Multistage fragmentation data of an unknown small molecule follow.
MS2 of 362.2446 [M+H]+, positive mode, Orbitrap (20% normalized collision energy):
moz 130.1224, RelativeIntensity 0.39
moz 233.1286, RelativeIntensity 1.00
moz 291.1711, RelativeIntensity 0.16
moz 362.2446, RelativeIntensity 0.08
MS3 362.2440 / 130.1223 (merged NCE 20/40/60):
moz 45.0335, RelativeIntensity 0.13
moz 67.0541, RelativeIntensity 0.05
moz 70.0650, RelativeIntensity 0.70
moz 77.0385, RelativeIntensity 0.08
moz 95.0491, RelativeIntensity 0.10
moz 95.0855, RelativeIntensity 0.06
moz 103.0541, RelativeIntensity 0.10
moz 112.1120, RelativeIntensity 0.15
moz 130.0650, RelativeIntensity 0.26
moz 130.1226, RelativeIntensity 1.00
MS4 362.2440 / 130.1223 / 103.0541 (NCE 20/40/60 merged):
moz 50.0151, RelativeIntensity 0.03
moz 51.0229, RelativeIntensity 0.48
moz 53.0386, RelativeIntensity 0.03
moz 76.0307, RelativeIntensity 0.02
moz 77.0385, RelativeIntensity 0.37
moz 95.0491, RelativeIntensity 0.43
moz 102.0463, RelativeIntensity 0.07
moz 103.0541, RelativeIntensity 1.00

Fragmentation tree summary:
C20H32N3O3+, minus C13H16N2O2 gives C7H16NO+
Suggest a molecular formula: C20H31N3O3. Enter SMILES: COc1ccccc1N1CCC(NC(=O)N2CCCC2CC(C)O)CC1.
